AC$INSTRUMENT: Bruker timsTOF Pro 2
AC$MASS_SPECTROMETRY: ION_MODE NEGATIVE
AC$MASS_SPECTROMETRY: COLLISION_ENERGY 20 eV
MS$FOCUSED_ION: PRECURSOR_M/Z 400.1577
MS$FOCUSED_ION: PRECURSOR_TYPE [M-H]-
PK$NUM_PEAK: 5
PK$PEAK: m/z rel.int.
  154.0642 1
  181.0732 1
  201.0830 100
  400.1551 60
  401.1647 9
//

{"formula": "C23H20FN5O", "precursor_ion": "C23H19FN5O-", "fragments": "201.0830 C12H10FN2-", "groups": "amide; benzene ring; pyrazole; aryl fluoride", "smiles": "Cc1ccnn1-c1cccc(NC(=O)c2nn(-c3ccccc3F)c3c2CCC3)c1"}
